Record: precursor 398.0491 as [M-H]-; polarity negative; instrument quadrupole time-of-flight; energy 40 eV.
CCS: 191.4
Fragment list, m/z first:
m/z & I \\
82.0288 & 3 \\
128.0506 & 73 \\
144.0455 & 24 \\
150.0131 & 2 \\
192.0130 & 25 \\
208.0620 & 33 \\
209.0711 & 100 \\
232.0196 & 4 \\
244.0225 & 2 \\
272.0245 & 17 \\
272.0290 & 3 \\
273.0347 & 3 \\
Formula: C18H14ClN5O2S
Fragments: 272.0245 C11H6N5O2S-; 192.0130 C9H6NO2S-; 128.0506 C9H6N-
Smiles: O=S(=O)(Nc1ncn(Cc2ccc(Cl)cc2)n1)c1cccc2cccnc12
